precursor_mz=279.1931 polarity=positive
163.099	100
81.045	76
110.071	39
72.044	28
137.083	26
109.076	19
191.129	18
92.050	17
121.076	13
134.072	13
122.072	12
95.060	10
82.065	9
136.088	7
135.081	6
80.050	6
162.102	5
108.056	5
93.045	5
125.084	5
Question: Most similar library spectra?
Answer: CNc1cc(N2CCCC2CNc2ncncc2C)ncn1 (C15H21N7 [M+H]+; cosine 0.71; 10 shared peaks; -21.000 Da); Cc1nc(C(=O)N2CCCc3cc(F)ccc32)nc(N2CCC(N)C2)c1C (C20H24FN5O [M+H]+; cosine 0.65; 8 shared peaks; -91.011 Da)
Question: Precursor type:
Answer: [M+H]+
Question: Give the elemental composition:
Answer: C13H22N6O
Question: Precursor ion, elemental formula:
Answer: C13H23N6O+
Question: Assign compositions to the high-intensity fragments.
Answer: 163.099 C8H11N4+, 137.083 C6H9N4+, 110.071 C5H8N3+, 81.045 C4H5N2+, 72.044 C3H6NO+
Question: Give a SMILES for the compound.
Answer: Cc1nnc(N2CCCC(NC(=O)N(C)C)C2)nc1C
Question: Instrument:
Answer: Bruker timsTOF Pro 2
Question: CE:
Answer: 60 eV
Question: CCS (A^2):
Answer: 163.8
